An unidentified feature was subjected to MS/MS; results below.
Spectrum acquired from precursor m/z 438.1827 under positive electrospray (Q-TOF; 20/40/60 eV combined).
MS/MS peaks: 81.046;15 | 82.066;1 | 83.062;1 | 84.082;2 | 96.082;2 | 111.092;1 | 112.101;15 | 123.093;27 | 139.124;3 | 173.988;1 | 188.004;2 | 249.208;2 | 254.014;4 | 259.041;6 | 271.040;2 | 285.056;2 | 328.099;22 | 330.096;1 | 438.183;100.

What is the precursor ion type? [M+H]+. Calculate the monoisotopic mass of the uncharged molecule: 437.1749. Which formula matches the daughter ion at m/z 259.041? C11H13Cl2N2O+. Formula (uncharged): C21H29Cl2N5O. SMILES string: CC(C(=O)Nc1cc(Cl)ccc1Cl)N1CCCN(Cc2nccn2C(C)C)CC1. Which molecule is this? N-(2,5-dichlorophenyl)-2-(4-{[1-(propan-2-yl)-1H-imidazol-2-yl]methyl}-1,4-diazepan-1-yl)propanamide.
